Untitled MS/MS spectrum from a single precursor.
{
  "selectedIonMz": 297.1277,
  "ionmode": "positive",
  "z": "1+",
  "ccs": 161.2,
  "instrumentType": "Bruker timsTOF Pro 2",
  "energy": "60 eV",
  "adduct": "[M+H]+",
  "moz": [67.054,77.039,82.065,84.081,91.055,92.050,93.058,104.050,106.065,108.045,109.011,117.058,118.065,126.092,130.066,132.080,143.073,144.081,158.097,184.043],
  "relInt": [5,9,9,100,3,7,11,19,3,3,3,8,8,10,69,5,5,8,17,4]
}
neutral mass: 296.1195
precursor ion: C14H21N2O3S+
fragments: 158.097 C11H12N+, 130.066 C9H8N+, 126.092 C7H12NO+, 104.050 C7H6N+, 93.058 C6H7N+, 84.081 C5H10N+, 82.065 C5H8N+, 77.039 C6H5+
diagnostic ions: 84.081 = tetrahydropyridinium (piperidine type); 77.039 = phenyl
formula: C14H20N2O3S
rdbe: 6
groups: amide, aniline nitrogen, benzene ring, piperidine
smiles: CC(=O)NC1CCCN(c2ccccc2S(C)(=O)=O)C1
